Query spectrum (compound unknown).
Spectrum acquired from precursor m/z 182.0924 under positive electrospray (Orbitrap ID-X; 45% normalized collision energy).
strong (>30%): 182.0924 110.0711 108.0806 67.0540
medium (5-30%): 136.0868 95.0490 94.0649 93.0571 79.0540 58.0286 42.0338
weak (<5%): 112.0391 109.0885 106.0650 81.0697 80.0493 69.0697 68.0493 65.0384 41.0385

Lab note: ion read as [M+H]+, so M = 182.0924 - 1.0073 = 181.0851 Da.
Got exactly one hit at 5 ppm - C8H11N3O2, 0.0 ppm error, RDBE 5.
Interpretation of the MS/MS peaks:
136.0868 C7H10N3+, loss of formic acid (or H2O + CO) (CH2O2)
110.0711 C5H8N3+, loss of C3H4O2
67.0540 C5H7+, loss of C3H5N3O2
65.0384 C5H5+, loss of C3H7N3O2
41.0385 C3H5+, loss of C5H7N3O2
For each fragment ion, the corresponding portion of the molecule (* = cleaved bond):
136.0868 *C1CCc2nnn(C)c2C1
We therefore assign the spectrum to O=C(O)C1CCc2nnn(C)c2C1, a compound of formula C8H11N3O2.
